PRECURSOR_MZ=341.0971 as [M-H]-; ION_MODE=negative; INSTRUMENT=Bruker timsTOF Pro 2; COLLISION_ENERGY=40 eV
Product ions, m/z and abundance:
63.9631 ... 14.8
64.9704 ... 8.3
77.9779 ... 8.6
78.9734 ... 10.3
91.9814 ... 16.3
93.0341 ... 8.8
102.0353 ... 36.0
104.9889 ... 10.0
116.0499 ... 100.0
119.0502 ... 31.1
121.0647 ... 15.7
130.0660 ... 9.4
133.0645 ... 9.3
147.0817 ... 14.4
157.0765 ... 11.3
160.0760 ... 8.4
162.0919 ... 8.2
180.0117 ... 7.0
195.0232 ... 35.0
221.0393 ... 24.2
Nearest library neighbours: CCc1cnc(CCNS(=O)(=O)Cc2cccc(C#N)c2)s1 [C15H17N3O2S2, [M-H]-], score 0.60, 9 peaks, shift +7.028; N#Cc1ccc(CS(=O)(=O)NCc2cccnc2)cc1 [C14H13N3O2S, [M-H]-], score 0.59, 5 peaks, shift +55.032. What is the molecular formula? C18H18N2O3S. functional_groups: nitrile, sulfonamide, benzene ring. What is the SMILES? CC1c2ccccc2OC1CNS(=O)(=O)Cc1cccc(C#N)c1.
